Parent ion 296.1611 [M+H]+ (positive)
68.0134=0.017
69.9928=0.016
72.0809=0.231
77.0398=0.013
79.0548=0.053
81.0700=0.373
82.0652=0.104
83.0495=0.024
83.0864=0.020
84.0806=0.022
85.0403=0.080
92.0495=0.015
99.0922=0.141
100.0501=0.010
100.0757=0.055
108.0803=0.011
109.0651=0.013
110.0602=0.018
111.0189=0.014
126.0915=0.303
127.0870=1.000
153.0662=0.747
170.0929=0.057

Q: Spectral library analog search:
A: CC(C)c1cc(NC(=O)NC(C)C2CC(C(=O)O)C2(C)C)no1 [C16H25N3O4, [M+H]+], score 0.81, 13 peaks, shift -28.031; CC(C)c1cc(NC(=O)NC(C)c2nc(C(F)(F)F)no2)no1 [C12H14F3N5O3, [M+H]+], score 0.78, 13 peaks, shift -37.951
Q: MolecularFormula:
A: C14H21N3O4
Q: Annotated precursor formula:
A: C14H22N3O4+
Q: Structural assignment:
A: C1CC(C(=O)O)CCC1NC(=O)Nc1cc(C(C)C)on1
Q: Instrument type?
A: Bruker timsTOF Pro 2
Q: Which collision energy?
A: 40 eV
Q: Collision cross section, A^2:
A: 170.7
